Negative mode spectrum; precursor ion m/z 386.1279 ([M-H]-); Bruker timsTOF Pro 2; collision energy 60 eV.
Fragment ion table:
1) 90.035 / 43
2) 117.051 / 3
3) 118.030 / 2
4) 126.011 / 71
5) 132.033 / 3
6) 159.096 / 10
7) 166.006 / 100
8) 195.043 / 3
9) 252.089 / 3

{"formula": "C20H22ClN3O3", "smiles": "O=C(CN1CCN(Cc2ccc(C(=O)O)cc2)CC1)Nc1ccccc1Cl"}
